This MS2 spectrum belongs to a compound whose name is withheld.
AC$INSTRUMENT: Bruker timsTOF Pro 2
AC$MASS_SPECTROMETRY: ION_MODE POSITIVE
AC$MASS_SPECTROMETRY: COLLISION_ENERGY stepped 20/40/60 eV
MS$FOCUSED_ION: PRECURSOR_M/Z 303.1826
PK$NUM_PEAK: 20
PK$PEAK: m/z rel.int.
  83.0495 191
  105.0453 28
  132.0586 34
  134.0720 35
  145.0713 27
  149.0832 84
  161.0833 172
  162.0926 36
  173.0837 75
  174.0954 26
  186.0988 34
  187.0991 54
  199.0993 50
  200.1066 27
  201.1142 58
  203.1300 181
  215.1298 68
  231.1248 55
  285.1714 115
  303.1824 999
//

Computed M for [M+H]+: 303.1826 - 1.0073 = 302.1753
Against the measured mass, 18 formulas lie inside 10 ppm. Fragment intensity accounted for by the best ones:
C14H27N2O3P -2.0 ppm, 89%
C16H22N4O2 +3.5 ppm, 96%
C15H26O6 +7.9 ppm, 84%
C9H19FN10O +8.6 ppm, 85%
C16H22N4O2 (+3.5 ppm, RDBE 8) gives the best fit to the product ions.
How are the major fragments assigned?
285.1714 C16H21N4O+, loss of water (H2O)
203.1300 C11H15N4+, loss of C5H8O2
161.0833 C8H9N4+, loss of C8H14O2
149.0832 C7H9N4+, loss of C9H14O2
83.0495 C5H7O+, loss of C11H16N4O
ID: Cc1nnc(N2CC(C)(C)OC3(CCOC3)C2)c(C#N)c1C  FORMULA: C16H22N4O2
Record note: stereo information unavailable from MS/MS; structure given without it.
